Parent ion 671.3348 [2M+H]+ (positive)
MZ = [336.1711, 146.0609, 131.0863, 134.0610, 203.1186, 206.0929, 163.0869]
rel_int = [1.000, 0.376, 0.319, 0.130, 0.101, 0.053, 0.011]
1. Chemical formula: C20H21N3O2
2. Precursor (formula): C40H43N6O4+
3. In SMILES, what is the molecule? c1cccc2c1C(NC(=O)NCc1ccc3c(c1)CC(=O)N3)CCC2
4. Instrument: Bruker timsTOF Pro 2
5. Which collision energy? stepped 20/40/60 eV
6. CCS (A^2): 260.9
